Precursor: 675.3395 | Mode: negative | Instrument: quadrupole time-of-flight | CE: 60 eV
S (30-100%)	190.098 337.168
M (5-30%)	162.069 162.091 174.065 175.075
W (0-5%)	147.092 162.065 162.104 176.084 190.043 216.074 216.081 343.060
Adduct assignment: [2M-H]-. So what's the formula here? C19H22N4O2. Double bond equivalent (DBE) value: 11. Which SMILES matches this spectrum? c1(C)nc2cc(O)nn2c(C)c1CCC(=O)NC(C)c1ccccc1.
